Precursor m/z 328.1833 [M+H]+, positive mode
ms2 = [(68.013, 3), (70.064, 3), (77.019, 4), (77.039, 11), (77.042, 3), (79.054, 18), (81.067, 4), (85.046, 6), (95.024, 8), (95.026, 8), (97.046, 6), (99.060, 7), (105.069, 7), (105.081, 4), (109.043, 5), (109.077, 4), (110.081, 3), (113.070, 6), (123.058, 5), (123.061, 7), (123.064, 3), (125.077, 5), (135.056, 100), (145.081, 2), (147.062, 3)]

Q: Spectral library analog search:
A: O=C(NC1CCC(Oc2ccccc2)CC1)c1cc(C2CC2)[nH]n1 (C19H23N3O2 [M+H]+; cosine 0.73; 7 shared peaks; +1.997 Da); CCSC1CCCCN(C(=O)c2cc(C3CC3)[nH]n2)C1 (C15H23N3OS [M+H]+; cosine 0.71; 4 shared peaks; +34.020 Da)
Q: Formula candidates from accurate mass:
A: C16H23F2N3O2 (+0.6 ppm), C11H29N5O2S2 (-0.7 ppm), C10H25N5O7 (+1.9 ppm), C19H25N3S (-2.7 ppm), C14H25N5O2S (+9.6 ppm); 29 CHNOPSFCl formulas within 10 ppm
Q: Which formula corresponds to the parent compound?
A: C16H23F2N3O2
Q: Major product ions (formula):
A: 135.056 C7H7N2O+, 123.061 C8H8F+, 109.043 C7H6F+, 105.069 C8H9+, 99.060 C6H8F+, 95.024 C4H3N2O+, 85.046 C5H6F+, 79.054 C6H7+
Q: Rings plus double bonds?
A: 6
Q: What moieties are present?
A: amide; methoxy; pyrazole
Q: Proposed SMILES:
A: COC1(CNC(=O)c2cnn(C3CC3)c2)CCC(C(F)F)CC1
Q: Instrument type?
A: Bruker timsTOF Pro 2
Q: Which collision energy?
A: 60 eV
Q: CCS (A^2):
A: 179.5
